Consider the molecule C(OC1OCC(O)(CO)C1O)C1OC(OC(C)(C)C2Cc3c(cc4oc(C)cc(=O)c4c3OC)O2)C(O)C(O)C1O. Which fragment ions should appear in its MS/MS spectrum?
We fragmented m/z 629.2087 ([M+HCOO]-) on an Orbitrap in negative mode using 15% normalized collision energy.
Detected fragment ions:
m/z|intensidad|asignación
149.0449|7|C5H9O5-
271.0974|5|C16H15O4-
583.2030|100|C27H35O14-
